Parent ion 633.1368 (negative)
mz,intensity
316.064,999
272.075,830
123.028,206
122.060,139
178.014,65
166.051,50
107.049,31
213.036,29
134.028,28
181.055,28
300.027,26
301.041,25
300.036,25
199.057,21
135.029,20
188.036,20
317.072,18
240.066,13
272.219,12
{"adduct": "[2M-H]-", "formula": "C16H15NO4S", "fragments": "316.064 C16H14NO4S-, 272.075 C15H14NO2S-, 178.014 C8H4NO4-, 166.051 C8H8NO3-, 123.028 C7H7S-, 122.060 C7H8NO-, 107.049 C7H7O-", "smiles": "COc1cc(NC(=O)C2CC2c2ccsc2)ccc1C(=O)O", "instrument": "Bruker timsTOF Pro 2", "collision_energy": "60 eV", "ccs": "264.2"}
